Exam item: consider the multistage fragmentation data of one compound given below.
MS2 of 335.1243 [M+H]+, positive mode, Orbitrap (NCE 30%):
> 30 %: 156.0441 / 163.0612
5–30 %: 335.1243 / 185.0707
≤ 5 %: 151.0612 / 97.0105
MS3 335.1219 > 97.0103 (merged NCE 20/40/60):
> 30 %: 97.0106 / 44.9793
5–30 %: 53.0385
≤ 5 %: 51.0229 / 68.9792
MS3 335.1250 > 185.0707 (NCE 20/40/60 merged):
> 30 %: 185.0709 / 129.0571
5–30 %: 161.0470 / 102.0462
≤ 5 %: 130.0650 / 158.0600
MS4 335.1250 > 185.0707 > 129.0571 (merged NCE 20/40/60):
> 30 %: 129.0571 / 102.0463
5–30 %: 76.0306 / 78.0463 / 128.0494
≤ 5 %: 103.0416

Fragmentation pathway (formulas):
C17H15N6O2+ -(C6H6N4O)-> C11H9N2O+ -(C2H2NO)-> C9H7N+
Based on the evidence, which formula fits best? C17H14N6O2. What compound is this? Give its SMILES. COc1ccc2nnc(CNC(=O)c3ccc4ncccc4c3)n2n1.
